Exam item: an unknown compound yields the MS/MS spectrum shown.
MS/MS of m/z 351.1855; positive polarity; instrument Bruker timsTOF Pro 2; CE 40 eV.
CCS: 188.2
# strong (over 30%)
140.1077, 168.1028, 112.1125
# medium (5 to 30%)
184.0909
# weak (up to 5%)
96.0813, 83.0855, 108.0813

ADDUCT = [M+H]+
NEUTRAL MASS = 350.1776
PRECURSOR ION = C17H27N4O2S+
FRAGMENTS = 168.1028 C9H14NO2+; 140.1077 C8H14NO+; 112.1125 C7H14N+
FORMULA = C17H26N4O2S
SMILES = C1CCCC(=O)N(CC(=O)Nc2ncc(C3CCNCC3)s2)CC1
NAME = 2-(2-oxoazocan-1-yl)-N-[5-(piperidin-4-yl)-1,3-thiazol-2-yl]acetamide
